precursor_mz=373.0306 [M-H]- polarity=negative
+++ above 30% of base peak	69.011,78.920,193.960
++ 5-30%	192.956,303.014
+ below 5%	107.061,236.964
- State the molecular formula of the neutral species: C16H15BrN4O2
- Formula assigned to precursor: C16H14BrN4O2-
- Which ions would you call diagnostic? 78.920 = bromide
- Structural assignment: O=C(c1[nH]c2ccccc2c1Br)N1CCCCC1c1ncon1
- MS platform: Bruker timsTOF Pro 2
- Collision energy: 40 eV
- Collision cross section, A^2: 177.3
